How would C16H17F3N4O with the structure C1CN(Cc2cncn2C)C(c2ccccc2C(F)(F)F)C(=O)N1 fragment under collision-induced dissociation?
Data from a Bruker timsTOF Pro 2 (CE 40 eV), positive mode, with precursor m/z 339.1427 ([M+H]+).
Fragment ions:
Medium (5-30%)	189.083; 200.068 [C10H9F3N+]; 209.089 [C11H11F2N2+]; 237.083 [C12H11F2N2O+]; 257.090 [C12H12F3N2O+]
Strong (above 30% of base peak)	83.060 [C4H7N2+]; 95.061 [C5H7N2+]; 229.095 [C11H12F3N2+]
Ion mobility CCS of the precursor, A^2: 170.3
